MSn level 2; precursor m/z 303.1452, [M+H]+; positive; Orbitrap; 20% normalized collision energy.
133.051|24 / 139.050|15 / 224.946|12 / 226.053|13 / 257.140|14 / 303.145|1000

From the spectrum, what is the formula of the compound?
C15H18N4O3
What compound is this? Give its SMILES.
N#Cc1cncnc1N1CCC(C2CCC(C(=O)O)O2)CC1
